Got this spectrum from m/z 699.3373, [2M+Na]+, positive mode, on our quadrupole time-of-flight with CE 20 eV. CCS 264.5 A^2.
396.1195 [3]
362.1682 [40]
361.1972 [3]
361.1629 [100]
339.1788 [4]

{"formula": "C19H22N4O2", "fragments": "361.1629 C19H22N4NaO2+"}
